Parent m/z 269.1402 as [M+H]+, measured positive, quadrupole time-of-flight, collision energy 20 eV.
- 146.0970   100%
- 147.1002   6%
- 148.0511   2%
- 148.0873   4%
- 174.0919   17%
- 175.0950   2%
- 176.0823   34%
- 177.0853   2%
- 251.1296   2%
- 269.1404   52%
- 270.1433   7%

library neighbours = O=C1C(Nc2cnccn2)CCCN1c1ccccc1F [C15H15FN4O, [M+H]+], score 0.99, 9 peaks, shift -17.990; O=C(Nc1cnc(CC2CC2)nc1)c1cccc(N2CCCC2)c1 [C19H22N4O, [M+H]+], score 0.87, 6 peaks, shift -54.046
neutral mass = 268.1324
candidate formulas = C15H16N4O (+1.9 ppm), C11H21FO6 (+2.6 ppm), C15H24S2 (+3.7 ppm), C10H16F4N4 (+6.8 ppm), C14H20O5 (+6.9 ppm); 17 CHNOPSFCl formulas within 10 ppm
formula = C15H16N4O
fragments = 176.0823 C9H10N3O+; 174.0919 C11H12NO+; 148.0873 C8H10N3+; 146.0970 C10H12N+
smiles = N(c1cnccn1)C1CCCN(c2ccccc2)C1=O
